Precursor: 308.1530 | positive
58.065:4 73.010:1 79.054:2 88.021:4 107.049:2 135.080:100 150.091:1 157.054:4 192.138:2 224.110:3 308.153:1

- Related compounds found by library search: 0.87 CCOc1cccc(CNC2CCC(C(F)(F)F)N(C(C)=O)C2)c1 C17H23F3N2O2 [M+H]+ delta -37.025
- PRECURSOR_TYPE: [M+H]+
- What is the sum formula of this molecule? C14H21N5OS
- The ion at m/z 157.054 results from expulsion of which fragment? C9H13NO
- Total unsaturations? 7
- SMILES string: CCOc1cccc(CNCCCSc2nnnn2C)c1
- Instrument: Orbitrap ID-X
- Energy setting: NCE 30
